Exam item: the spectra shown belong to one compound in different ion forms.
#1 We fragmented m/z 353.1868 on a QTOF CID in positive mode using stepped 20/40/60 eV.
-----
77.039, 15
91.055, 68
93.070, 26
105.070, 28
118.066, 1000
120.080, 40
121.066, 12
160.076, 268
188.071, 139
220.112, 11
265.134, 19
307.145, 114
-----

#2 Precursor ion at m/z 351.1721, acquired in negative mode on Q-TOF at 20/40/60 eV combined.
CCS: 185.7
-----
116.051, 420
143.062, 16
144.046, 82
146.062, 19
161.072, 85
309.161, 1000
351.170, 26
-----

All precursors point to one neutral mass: 352.1795 from 353.1868 as [M+H]+; 352.1794 from 351.1721 as [M-H]-.
FORMULA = C21H24N2O3
FRAGMENTS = from the [M+H]+ precursor, 307.145 C19H19N2O2+, 188.071 C11H10NO2+, 160.076 C10H10NO+, 118.066 C8H8N+, 91.055 C7H7+
SMILES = c12ccccc1CC(C(=O)NCc1ccccc1COCC)N2C(C)=O
